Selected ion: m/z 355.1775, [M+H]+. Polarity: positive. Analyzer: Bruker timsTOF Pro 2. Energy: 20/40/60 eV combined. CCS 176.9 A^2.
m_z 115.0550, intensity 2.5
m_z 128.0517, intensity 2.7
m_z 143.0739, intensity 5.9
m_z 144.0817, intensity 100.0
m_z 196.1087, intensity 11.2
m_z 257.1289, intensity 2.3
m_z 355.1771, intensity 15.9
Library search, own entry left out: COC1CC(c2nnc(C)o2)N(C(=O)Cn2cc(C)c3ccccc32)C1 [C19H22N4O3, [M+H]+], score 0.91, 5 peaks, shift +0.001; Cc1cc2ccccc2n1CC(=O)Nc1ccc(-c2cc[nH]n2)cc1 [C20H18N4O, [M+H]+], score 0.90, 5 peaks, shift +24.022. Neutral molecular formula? C19H22N4O3. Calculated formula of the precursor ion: C19H23N4O3+. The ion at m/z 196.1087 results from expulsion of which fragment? C10H9NO. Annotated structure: CCc1nnc(C2CC(O)CN2C(=O)Cn2cc(C)c3ccccc32)o1. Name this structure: 1-[(2R,4R)-2-(5-ethyl-1,3,4-oxadiazol-2-yl)-4-hydroxypyrrolidin-1-yl]-2-(3-methyl-1H-indol-1-yl)ethan-1-one.
